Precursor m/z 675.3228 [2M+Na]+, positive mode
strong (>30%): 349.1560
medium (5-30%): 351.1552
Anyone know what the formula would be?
C16H26N2O3S
Instrument:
Bruker timsTOF Pro 2
Collision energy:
40 eV
CCS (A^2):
252.1
